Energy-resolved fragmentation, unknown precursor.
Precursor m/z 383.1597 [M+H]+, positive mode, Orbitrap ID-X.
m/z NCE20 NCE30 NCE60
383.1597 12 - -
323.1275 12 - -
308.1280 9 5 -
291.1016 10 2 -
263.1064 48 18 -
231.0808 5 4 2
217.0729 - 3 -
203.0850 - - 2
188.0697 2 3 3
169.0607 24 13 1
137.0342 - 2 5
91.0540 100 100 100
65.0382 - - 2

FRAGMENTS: 323.1275 C20H19O4+; 263.1064 C18H15O2+; 169.0607 C7H9N2O3+; 91.0540 C7H7+
FORMULA: C21H22N2O5
SMILES: COC(=O)C1=C(C)NC(=O)NC1c1ccc(OCc2ccccc2)c(OC)c1
NAME: methyl 4-[4-(benzyloxy)-3-methoxyphenyl]-6-methyl-2-oxo-1,2,3,4-tetrahydropyrimidine-5-carboxylate
